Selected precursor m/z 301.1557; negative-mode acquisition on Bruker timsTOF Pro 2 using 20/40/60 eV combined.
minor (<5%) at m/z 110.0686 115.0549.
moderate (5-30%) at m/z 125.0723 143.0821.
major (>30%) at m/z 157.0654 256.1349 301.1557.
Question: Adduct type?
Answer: [M-H]-
Question: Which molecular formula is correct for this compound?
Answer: C17H22N2O3
Question: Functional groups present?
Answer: amide; alcohol; benzene ring; piperidine
Question: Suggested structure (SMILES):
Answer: C(N)(=O)C1(O)CCCN(C(=O)C2(c3ccccc3C)CC2)C1
